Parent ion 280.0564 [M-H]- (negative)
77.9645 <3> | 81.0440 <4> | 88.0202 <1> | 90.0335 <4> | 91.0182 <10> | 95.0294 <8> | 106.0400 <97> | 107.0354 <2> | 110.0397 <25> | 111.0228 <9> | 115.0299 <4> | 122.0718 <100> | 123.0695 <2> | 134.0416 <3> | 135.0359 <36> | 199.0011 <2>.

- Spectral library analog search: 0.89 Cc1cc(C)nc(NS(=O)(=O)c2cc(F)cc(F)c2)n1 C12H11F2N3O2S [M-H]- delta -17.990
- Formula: C12H12FN3O2S
- What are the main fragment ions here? 122.0718 C6H8N3-, 106.0400 C5H4N3-, 95.0294 C6H4F-, 90.0335 C6H4N-
- Can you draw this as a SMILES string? Cc1cc(C)nc(NS(=O)(=O)c2cccc(F)c2)n1
- Compound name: N-(4,6-dimethylpyrimidin-2-yl)-3-fluorobenzene-1-sulfonamide
- MS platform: Bruker timsTOF Pro 2
- CE: 60 eV
- CCS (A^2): 160.0
